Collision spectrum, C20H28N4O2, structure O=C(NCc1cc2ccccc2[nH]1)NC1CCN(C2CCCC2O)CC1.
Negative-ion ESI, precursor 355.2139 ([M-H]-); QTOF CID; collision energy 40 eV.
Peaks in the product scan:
mz <- c(116.0500, 129.0579, 145.0770)
intensity <- c(16, 7, 100)
label <- c("C8H6N-", "C9H7N-", "C9H9N2-")
